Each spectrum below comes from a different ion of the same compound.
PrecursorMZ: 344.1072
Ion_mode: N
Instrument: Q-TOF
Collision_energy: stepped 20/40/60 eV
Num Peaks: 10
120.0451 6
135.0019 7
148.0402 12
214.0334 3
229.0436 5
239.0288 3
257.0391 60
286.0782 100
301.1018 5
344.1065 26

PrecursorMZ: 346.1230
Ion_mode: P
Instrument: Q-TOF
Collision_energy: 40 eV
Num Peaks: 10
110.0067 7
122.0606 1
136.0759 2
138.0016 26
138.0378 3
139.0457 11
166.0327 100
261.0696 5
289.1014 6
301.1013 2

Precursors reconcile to 345.1145 from 344.1072 as [M-H]-, 345.1157 from 346.1230 as [M+H]+.
Question: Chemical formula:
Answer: C17H19N3O3S
Question: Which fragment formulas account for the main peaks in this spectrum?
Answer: from the [M-H]- precursor, 286.0782 C15H14N2O2S-; 257.0391 C13H9N2O2S-; 148.0402 C8H6NO2-; 135.0019 C6H3N2S-; 120.0451 C7H6NO-
Question: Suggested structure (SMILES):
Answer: C(Oc1ccc(NC(=O)c2ccc(SCC)nc2)c(C)c1)C(N)=O
Question: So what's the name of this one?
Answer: N-[4-(carbamoylmethoxy)-2-methylphenyl]-6-(ethylsulfanyl)pyridine-3-carboxamide
